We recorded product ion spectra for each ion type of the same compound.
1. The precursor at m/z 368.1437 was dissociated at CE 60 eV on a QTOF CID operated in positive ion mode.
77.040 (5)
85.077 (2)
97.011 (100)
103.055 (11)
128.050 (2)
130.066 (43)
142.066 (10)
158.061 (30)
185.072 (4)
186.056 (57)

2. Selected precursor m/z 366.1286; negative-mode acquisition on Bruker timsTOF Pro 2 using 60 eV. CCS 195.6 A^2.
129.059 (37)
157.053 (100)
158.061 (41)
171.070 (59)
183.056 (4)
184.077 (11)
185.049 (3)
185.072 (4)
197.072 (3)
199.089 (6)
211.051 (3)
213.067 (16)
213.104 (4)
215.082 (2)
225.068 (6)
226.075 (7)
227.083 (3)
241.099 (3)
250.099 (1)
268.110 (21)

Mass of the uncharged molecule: 367.1364 from 368.1437 as [M+H]+; 367.1359 from 366.1286 as [M-H]-.
1. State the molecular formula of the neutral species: C20H21N3O2S
2. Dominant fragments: from the [M+H]+ precursor, 186.056 C11H8NO2+, 158.061 C10H8NO+, 142.066 C10H8N+, 130.066 C9H8N+, 97.011 C5H5S+
3. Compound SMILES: c12ncc(C(=O)N3CCN(Cc4cccs4)CC3)c(O)c1cccc2C
4. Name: 8-methyl-3-{4-[(thiophen-2-yl)methyl]piperazine-1-carbonyl}quinolin-4-ol
